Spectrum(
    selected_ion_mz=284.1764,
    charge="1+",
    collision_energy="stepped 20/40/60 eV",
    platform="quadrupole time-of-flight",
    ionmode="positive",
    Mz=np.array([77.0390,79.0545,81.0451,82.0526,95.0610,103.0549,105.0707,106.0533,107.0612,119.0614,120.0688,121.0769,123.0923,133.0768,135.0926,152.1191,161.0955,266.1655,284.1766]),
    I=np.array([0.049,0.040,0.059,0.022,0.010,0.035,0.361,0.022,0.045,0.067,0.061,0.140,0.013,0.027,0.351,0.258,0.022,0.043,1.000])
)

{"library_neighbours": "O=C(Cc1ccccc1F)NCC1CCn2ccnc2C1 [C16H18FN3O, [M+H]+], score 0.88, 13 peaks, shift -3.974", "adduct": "[M+H]+", "candidate_formulas": "C17H21N3O (+2.3 ppm), C7H19F2N9O (+3.7 ppm), C7H22FN9S (-4.1 ppm), C12H27FNO3P (-7.5 ppm), C14H25N3OS (-9.6 ppm); 14 CHNOPSFCl formulas within 10 ppm", "formula": "C17H21N3O", "fragments": "152.1191 C8H14N3+; 135.0926 C8H11N2+; 121.0769 C7H9N2+; 119.0614 C7H7N2+; 105.0707 C8H9+", "rdbe": "9", "name": "N-({5H,6H,7H,8H-imidazo[1,2-a]pyridin-7-yl}methyl)-2-(2-methylphenyl)acetamide", "smiles": "Cc1ccccc1CC(=O)NCC1CCn2ccnc2C1"}
